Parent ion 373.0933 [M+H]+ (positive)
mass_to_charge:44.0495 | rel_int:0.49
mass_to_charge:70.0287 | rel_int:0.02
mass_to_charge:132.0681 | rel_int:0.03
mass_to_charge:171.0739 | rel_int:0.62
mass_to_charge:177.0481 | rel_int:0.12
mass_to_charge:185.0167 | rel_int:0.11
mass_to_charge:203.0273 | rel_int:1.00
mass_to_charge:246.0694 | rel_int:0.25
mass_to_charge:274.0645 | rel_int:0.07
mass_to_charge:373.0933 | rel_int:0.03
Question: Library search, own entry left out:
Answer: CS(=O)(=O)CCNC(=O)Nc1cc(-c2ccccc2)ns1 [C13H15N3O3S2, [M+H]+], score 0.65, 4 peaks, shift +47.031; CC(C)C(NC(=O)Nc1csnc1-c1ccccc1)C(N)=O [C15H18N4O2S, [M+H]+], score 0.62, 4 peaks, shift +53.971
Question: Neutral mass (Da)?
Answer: 372.0868
Question: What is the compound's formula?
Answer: C15H15F3N4O2S
Question: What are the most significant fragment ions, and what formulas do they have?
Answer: 203.0273 C10H7N2OS+; 171.0739 C5H10F3N2O+; 44.0495 C2H6N+
Question: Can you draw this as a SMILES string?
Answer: CC(NC(=O)Nc1csnc1-c1ccccc1)C(=O)NCC(F)(F)F
Question: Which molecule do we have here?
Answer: 2-{[(3-phenyl-1,2-thiazol-4-yl)carbamoyl]amino}-N-(2,2,2-trifluoroethyl)propanamide
Question: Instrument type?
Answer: Orbitrap ID-X
Question: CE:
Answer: stepped or merged NCE 20/30/60
